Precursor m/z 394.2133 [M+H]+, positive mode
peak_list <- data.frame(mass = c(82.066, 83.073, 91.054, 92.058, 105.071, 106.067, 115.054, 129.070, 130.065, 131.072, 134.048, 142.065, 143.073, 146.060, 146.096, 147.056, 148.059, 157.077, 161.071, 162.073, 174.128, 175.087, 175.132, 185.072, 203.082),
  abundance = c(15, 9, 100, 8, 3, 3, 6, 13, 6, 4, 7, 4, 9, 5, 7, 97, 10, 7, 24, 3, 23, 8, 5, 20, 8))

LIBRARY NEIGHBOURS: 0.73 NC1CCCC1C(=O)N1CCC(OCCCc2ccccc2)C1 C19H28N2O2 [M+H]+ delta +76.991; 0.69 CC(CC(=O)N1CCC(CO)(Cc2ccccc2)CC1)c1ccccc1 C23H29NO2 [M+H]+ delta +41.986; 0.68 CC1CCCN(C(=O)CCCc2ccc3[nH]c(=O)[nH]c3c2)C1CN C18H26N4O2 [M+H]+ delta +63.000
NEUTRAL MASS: 393.2052
CANDIDATE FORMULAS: C12H30ClF2N7O3 (-1.6 ppm), C23H27N3O3 (+2.0 ppm), C15H32ClN7OS (-4.4 ppm), C23H30ClF2N (+6.5 ppm), C16H32FN5OS2 (+7.1 ppm); 61 CHNOPSFCl formulas within 10 ppm
FORMULA: C23H27N3O3
FRAGMENTS: 185.072 C11H9N2O+, 174.128 C12H16N+, 161.071 C9H9N2O+, 147.056 C8H7N2O+, 91.054 C7H7+
SMILES: O=C(CCCc1ccc2[nH]c(=O)[nH]c2c1)N1CCCC(CO)(c2ccccc2)C1
NAME: 5-{4-[3-(hydroxymethyl)-3-phenylpiperidin-1-yl]-4-oxobutyl}-2,3-dihydro-1H-1,3-benzodiazol-2-one
INSTRUMENT: Bruker timsTOF Pro 2
COLLISION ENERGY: 60 eV
CCS: 190.1
